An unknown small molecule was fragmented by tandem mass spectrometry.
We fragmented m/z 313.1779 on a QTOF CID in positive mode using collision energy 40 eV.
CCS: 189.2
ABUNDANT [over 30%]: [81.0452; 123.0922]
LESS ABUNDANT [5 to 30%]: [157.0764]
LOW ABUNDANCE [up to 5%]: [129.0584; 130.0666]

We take [M+H]+, so the intact neutral weighs 313.1779 - 1.0073 = 312.1706 Da.
10 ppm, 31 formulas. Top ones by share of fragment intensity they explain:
C13H21FN6O2 -1.2 ppm, 95%
C16H20N6O +2.4 ppm, 100%
C14H25N4O2P -2.8 ppm, 95%
C14H30FO2PS +5.8 ppm, 98%
C13H24N6OS -8.4 ppm, 95%
Tied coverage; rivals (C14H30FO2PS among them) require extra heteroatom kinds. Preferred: C16H20N6O, +2.4 ppm, RDBE 10.
Consistent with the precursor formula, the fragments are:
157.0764 C10H9N2+, loss of C6H12N4O
123.0922 C7H11N2+, loss of C9H10N4O
81.0452 C4H5N2+, loss of C12H16N4O
Putative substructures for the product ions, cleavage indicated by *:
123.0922 *Cc1cnn(C(C)C)c1
81.0452 *Cc1cnn(*)c1
Note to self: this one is CC(C)n1cc(CNc2ccc(-n3cc(CO)nn3)cc2)cn1, C16H20N6O.
